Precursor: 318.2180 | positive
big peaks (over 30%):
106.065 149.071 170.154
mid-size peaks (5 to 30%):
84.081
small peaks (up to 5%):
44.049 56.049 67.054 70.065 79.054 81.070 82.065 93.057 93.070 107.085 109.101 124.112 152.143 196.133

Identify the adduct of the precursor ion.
[M+H]+
So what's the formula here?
C18H27N3O2
Putative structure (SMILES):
O=C(NCCc1cccnc1)N1CCC(C2CCOCC2)CC1
Which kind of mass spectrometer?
Orbitrap ID-X
Collision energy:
NCE 45%
